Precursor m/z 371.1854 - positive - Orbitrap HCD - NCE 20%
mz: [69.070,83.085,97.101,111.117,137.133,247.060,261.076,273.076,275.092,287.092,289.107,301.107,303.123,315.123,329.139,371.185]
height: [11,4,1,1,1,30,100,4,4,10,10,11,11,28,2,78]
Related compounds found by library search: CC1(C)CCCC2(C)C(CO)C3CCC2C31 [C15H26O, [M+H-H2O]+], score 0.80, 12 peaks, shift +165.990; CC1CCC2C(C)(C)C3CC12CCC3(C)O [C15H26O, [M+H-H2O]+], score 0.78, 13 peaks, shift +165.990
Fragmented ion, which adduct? [M+H]+
Based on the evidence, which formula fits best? C22H26O5
MS2 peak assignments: 315.123 C18H19O5+, 303.123 C17H19O5+, 301.107 C17H17O5+, 261.076 C14H13O5+, 247.060 C13H11O5+
Structural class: Organoheterocyclic compounds > Naphthofurans
Propose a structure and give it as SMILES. COC1=C(C)C(=O)c2c(cc(O)c3c2OC(C)C3(C)CCC=C(C)C)C1=O
Known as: Furaquinocin C
